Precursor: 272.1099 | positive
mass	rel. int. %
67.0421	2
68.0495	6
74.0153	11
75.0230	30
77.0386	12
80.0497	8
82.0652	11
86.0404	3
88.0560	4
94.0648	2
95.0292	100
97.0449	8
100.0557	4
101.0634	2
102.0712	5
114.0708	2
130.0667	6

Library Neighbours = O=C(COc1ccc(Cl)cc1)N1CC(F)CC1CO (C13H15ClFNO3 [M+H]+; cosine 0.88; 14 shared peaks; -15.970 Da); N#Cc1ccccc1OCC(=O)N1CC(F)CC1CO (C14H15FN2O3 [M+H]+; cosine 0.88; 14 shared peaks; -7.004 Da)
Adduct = [M+H]+
Formula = C13H15F2NO3
Smiles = O=C(COc1cccc(F)c1)N1CC(F)CC1CO
Name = 1-[(2S,4S)-4-fluoro-2-(hydroxymethyl)pyrrolidin-1-yl]-2-(3-fluorophenoxy)ethan-1-one
Instrument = Bruker timsTOF Pro 2
Collision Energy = 60 eV
Ccs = 159.2
